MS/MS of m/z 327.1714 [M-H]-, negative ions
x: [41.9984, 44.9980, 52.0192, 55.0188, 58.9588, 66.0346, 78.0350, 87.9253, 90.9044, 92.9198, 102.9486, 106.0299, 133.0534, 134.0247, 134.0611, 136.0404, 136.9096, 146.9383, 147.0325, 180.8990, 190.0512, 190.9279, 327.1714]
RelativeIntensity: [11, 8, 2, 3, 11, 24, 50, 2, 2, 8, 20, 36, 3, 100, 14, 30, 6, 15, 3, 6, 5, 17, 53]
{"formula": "C19H24N2O3", "smiles": "C(CC(C)C)(C(=O)Nc1ccc2c(c1)OCCCO2)n1cccc1", "instrument": "Orbitrap ID-X, MSn scans merged into one pseudo-MS2", "collision_energy": "stepped or merged NCE 20/40/45/60"}
